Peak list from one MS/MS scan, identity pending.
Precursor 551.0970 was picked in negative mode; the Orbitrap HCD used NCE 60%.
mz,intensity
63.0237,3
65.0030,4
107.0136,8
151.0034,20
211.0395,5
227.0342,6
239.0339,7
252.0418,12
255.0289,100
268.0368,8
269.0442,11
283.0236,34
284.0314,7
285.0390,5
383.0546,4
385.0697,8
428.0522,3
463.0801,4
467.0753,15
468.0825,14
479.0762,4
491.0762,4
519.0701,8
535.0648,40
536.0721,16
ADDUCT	[M-H]-
NEUTRAL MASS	552.1056
PRECURSOR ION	C31H19O10-
FRAGMENTS	536.0721 C30H16O10-; 535.0648 C30H15O10-; 283.0236 C15H7O6-; 255.0289 C14H7O5-; 151.0034 C7H3O4-
NEUTRAL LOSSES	CH3 (a methyl radical) to 536.0721
DIAGNOSTIC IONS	151.0034 = flavonoid A-ring RDA ion (1,3A-)
FORMULA	C31H20O10
RDBE	22
CLASS	Biflavonoids and polyflavonoids
NP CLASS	Shikimates and Phenylpropanoids; Flavonoids
GROUPS	phenol; methoxy; benzene ring
NAME	4'-O-Methylochnaflavone
SMILES	COc1ccc(-c2cc(=O)c3c(O)cc(O)cc3o2)cc1Oc1ccc(-c2cc(=O)c3c(O)cc(O)cc3o2)cc1
